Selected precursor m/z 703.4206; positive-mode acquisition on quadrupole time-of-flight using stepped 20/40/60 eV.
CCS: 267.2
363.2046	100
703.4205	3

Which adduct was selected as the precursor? [2M+Na]+
What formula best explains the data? C21H28N2O2
Interpreted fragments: 363.2046 C21H28N2NaO2+
